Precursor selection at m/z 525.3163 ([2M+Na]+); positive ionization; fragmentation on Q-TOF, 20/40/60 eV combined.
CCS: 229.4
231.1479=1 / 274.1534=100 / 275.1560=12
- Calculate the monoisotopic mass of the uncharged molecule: 251.1634
- Molecular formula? C13H21N3O2
- What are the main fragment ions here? 274.1534 C13H21N3NaO2+
- Which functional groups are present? amide, urea
- Which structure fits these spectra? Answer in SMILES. NC(=O)NC1(C(=O)N(C2CCC2)C2CCC2)CC1
